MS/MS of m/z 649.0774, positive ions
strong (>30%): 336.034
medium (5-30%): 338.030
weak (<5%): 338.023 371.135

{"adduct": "[2M+Na]+", "formula": "C13H15NO4S2", "fragments": "336.034 C13H15NNaO4S2+", "instrument": "Bruker timsTOF Pro 2", "collision_energy": "40 eV", "ccs": "242.4"}
